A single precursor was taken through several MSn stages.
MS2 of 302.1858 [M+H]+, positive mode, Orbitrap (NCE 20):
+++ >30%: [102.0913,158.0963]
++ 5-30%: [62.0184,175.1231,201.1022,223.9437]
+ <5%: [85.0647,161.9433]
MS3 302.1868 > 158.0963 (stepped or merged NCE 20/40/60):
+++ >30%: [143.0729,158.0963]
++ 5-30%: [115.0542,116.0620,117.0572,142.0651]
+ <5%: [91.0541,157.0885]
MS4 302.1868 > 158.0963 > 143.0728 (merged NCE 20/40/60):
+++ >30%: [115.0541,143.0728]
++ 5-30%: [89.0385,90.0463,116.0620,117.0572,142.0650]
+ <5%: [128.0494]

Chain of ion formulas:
C17H24N3O2+ -(C6H12N2O2)-> C11H12N+ -(CH3)-> C10H9N+
- What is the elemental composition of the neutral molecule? C17H23N3O2
- Putative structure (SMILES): Cc1cccc2[nH]cc(CCNC(=O)NC3CCOCC3)c12
